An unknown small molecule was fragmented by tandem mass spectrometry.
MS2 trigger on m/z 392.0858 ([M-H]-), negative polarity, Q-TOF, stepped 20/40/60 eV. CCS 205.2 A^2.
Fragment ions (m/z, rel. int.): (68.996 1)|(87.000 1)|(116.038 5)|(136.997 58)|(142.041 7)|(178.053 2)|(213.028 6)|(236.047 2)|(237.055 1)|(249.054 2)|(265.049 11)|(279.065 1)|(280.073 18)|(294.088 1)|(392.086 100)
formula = C18H14F3N3O4
rdbe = 12
groups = amide; methoxy; benzene ring; trifluoromethyl
smiles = COc1cc(NC(=O)c2ccc(-c3noc(C(F)(F)F)n3)cc2)cc(OC)c1
